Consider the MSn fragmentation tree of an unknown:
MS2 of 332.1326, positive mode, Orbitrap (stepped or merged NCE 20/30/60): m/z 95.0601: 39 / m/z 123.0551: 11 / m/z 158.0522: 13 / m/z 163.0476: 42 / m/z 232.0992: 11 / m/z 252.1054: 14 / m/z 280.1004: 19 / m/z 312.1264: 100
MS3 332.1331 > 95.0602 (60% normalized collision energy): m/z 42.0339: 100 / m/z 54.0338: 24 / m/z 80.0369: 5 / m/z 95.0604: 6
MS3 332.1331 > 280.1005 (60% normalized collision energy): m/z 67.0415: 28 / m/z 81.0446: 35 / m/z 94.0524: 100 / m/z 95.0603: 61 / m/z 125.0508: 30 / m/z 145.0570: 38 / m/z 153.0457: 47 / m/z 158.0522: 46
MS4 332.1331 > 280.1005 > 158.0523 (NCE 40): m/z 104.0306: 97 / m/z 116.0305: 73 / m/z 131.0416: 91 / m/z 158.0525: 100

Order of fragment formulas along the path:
C13H17F3N5O2+ -(C8H10F3N3O2)-> C5H7N2+
C13H17F3N5O2+ -(CH5FO)-> C12H12F2N5O+ -(C6H6N2O)-> C6H6F2N3+
{"adduct": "[M+H]+", "formula": "C13H16F3N5O2", "smiles": "COC(C(=O)NCc1cc(C(F)(F)F)nn1C)c1cnn(C)c1"}
